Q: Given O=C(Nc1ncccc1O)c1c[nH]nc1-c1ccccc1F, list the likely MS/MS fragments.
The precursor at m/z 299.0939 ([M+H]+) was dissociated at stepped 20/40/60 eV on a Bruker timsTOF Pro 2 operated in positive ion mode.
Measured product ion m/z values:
# abundant, over 30%
111.0561,189.0467 [C10H6FN2O+],299.0944 [C15H12FN4O2+]
# less abundant, 5 to 30%
93.0455,94.0293 [C5H4NO+],133.0456,134.0413,162.0356,281.0836 [C15H10FN4O+]
# low abundance, up to 5%
107.0298,114.0348,122.0408
CCS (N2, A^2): 163.1
